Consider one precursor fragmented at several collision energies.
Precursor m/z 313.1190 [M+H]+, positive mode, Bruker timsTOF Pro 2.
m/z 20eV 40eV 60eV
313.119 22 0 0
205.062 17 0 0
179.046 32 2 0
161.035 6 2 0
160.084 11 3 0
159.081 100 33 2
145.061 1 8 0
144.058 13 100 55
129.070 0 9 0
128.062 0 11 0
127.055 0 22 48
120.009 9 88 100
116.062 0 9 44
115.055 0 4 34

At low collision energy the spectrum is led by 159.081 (C11H11O+); at high energy, 120.009 (C6H2NO2+) takes over.
For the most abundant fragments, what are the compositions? 205.062 C10H9N2O3+, 179.046 C8H7N2O3+, 159.081 C11H11O+, 144.058 C10H8O+, 128.062 C10H8+, 127.055 C10H7+, 120.009 C6H2NO2+, 116.062 C9H8+
What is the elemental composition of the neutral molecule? C17H16N2O4
Predicted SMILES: COc1cccc(C2CC(O)CN2C(=O)c2ccc(C#N)o2)c1
Name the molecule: 5-[4-hydroxy-2-(3-methoxyphenyl)pyrrolidine-1-carbonyl]furan-2-carbonitrile
